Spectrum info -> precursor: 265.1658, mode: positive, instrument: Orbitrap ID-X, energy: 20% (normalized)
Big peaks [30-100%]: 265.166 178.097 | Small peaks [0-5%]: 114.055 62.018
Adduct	[M+H]+
Candidate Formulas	C13H20N4O2 (-0.4 ppm), C13H28OS2 (+1.4 ppm), C12H24O6 (+4.7 ppm); 5 CHNOPSFCl formulas within 5 ppm
Formula	C13H20N4O2
Precursor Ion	C13H21N4O2+
Fragments	178.097 C9H12N3O+; 114.055 C5H8NO2+
Neutral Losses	C4H9NO (morpholine) to 178.097
Smiles	Cc1cnn(C2CCN(C(=O)N3CCOCC3)C2)c1
